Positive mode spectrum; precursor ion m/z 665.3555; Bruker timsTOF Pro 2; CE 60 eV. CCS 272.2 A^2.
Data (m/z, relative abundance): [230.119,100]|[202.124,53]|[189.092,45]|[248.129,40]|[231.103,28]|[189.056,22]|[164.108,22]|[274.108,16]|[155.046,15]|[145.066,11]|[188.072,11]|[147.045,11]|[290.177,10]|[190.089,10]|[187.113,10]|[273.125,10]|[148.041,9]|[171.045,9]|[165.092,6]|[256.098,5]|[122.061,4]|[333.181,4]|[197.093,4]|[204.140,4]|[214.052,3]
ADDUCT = [2M+H]+
FORMULA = C18H24N2O4
FRAGMENTS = 274.108 C15H16NO4+, 248.129 C14H18NO3+, 231.103 C14H15O3+, 230.119 C14H16NO2+, 202.124 C13H16NO+, 164.108 C10H14NO+, 155.046 C6H7N2O3+, 145.066 C10H9O+
RDBE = 8
SMILES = CCCOc1ccc(C2NC(=O)NC(C)=C2C(=O)OC(C)C)cc1
